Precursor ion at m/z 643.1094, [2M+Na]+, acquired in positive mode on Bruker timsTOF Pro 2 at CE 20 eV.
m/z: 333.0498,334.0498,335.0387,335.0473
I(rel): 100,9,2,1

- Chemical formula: C11H13F3N2O3S
- RDBE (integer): 5
